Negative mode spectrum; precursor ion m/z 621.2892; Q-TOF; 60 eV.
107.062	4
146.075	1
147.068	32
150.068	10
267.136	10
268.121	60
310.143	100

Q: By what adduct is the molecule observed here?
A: [2M-H]-
Q: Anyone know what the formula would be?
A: C15H17N7O
Q: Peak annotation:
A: 310.143 C15H16N7O-; 268.121 C14H14N5O-; 267.136 C14H15N6-; 150.068 C7H8N3O-; 147.068 C7H7N4-; 107.062 C6H7N2-
Q: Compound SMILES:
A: CCc1nc(C#N)cc(N2CCC(c3cc(O)nc(N)n3)C2)n1
